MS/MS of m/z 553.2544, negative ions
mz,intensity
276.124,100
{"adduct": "[2M-H]-", "formula": "C15H19NO4", "instrument": "Bruker timsTOF Pro 2", "collision_energy": "20 eV", "ccs": "232.7"}
